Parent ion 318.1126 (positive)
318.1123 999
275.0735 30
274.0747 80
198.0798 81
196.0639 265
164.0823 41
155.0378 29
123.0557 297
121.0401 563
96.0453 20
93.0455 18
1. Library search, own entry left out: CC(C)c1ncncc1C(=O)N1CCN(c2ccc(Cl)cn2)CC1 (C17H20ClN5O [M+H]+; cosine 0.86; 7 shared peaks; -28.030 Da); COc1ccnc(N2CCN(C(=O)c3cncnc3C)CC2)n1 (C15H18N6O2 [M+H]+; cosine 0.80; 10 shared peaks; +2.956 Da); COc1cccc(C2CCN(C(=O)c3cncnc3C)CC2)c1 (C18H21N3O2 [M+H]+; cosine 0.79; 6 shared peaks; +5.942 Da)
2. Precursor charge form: [M+H]+
3. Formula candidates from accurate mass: C11H25FNO2PS2 (+1.5 ppm), C15H18F3NOS (-2.5 ppm), C15H16ClN5O (+3.1 ppm), C9H17F2N3O7 (+5.9 ppm), C15H21F2NS2 (-9.5 ppm); 52 CHNOPSFCl formulas within 10 ppm
4. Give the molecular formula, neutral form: C15H16ClN5O
5. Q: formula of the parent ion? C15H17ClN5O+
6. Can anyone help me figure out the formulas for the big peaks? 198.0798 C9H13ClN3+; 196.0639 C9H11ClN3+; 164.0823 C8H10N3O+; 123.0557 C6H7N2O+; 121.0401 C6H5N2O+
7. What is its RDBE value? 10
8. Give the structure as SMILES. Cc1ncncc1C(=O)N1CCN(c2ccc(Cl)cn2)CC1
9. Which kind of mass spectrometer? Bruker timsTOF Pro 2
10. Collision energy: 20 eV
11. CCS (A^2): 175.9
